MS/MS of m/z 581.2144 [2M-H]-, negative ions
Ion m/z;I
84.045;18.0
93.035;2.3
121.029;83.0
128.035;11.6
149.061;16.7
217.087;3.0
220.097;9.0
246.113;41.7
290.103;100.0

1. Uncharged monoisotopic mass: 291.1107
2. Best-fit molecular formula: C15H17NO5
3. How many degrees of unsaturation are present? 8
4. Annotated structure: OC(=O)C1CC1C(=O)NCCc1ccc2c(c1)OCCO2
5. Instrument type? Bruker timsTOF Pro 2
6. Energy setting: 60 eV
7. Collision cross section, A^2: 225.5
